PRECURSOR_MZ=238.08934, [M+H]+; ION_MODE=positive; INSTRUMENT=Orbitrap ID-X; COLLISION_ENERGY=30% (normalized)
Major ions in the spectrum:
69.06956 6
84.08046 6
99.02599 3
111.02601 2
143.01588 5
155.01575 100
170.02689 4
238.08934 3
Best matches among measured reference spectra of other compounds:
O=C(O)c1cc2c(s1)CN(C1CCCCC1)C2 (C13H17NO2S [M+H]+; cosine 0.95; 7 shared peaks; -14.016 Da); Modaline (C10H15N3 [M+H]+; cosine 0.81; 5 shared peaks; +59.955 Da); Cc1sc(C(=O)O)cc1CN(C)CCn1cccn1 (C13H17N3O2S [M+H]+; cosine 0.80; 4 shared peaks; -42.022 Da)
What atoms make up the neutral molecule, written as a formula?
C12H15NO2S
Identify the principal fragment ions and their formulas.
170.02689 C7H8NO2S+; 155.01575 C7H7O2S+; 143.01588 C6H7O2S+; 84.08046 C5H10N+; 69.06956 C5H9+
2D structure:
O=C(O)c1cc2c(s1)CN(C1CCCC1)C2
